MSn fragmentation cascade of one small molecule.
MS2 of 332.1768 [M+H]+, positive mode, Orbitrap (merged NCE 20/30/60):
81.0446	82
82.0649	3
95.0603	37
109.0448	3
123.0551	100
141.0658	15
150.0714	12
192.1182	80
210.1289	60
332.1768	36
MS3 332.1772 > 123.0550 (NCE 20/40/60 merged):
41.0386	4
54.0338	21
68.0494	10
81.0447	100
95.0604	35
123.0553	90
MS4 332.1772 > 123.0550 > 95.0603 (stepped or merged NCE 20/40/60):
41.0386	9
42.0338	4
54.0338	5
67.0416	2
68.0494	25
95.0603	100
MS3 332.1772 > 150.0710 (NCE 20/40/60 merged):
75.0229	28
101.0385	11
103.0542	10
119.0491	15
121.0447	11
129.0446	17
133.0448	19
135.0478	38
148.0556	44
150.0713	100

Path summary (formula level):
C18H23FN3O2+ -(C12H16FNO)-> C6H7N2O+ -(CO)-> C5H7N2+
C18H23FN3O2+ -(C9H14N2O2)-> C9H9FN+
{"formula": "C18H22FN3O2", "smiles": "O=C(CCc1cnc[nH]1)N1CCC(O)(Cc2ccccc2F)CC1"}
